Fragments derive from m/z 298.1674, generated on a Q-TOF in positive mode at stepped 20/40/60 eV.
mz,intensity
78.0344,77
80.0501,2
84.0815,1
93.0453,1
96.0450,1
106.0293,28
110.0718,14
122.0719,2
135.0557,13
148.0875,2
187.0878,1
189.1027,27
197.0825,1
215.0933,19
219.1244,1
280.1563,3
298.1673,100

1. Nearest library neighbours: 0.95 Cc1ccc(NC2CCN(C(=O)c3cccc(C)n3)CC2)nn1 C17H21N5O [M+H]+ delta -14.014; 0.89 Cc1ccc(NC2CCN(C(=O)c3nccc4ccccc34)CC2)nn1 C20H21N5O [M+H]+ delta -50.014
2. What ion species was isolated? [M+H]+
3. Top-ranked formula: C16H19N5O
4. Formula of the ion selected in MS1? C16H20N5O+
5. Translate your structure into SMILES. Cc1ccc(NC2CCN(C(=O)c3ccccn3)CC2)nn1
